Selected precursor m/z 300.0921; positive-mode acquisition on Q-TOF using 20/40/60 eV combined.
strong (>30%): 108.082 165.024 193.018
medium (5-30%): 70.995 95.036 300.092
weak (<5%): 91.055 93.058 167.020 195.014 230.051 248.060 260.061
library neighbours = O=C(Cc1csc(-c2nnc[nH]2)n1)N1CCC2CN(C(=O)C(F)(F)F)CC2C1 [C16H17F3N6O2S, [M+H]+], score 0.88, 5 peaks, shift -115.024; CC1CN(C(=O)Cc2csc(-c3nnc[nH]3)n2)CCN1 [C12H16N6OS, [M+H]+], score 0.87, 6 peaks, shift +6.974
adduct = [M+H]+
formula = C14H13N5OS
groups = amide; thiazole; alkyne
smiles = C(C(=O)N(CC#C)CC#CC)c1csc(-c2nnc[nH]2)n1
name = N-(but-2-yn-1-yl)-N-(prop-2-yn-1-yl)-2-[2-(4H-1,2,4-triazol-3-yl)-1,3-thiazol-4-yl]acetamide
